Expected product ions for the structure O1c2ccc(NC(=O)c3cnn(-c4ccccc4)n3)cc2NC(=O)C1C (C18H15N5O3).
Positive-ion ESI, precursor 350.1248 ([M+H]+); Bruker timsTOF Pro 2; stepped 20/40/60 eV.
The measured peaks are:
strong, >30%: 172.051 [C9H6N3O+]
medium, 5-30%: 89.039 [C7H5+], 116.050 [C8H6N+], 117.045 [C7H5N2+], 350.125 [C18H16N5O3+]
weak, <5%: 77.039 [C6H5+], 90.034 [C6H4N+], 332.115 [C18H14N5O2+]
